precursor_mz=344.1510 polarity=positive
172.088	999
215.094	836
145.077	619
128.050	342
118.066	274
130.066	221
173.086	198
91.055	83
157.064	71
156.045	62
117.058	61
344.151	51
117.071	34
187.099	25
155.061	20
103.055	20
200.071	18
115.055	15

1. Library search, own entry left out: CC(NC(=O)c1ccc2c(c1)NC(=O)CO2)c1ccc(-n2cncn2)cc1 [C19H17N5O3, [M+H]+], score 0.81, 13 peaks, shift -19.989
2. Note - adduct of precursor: [M+H]+
3. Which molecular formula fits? C20H17N5O
4. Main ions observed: 215.094 C11H11N4O+, 172.088 C10H10N3+, 145.077 C9H9N2+, 128.050 C9H6N+, 118.066 C8H8N+
5. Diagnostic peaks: 91.055 = benzyl/tropylium
6. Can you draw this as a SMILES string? CC(NC(=O)c1ccc2ccccc2n1)c1ccc(-n2cncn2)cc1
7. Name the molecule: N-{1-[4-(1H-1,2,4-triazol-1-yl)phenyl]ethyl}quinoline-2-carboxamide
8. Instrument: Bruker timsTOF Pro 2
9. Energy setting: 40 eV
10. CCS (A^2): 199.8
